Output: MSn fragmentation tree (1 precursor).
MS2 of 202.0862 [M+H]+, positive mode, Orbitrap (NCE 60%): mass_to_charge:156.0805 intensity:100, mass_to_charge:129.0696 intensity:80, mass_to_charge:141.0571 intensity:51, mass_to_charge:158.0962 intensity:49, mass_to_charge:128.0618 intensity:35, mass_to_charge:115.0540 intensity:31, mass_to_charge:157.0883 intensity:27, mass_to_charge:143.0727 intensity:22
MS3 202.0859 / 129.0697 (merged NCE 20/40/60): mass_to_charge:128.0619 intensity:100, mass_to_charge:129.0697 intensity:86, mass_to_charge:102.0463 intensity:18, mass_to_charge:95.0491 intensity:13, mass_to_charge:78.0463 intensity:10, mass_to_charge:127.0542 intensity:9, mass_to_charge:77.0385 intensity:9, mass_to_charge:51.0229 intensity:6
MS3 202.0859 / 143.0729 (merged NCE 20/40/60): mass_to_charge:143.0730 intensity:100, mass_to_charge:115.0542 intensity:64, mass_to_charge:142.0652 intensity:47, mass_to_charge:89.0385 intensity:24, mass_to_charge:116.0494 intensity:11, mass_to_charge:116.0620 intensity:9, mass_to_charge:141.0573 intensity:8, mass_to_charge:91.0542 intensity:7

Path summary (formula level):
C12H12NO2+, minus C2H3O2 gives C10H9N+
Formula	C12H11NO2
Smiles	Cc1ccc2nc(C)c(C(=O)O)cc2c1
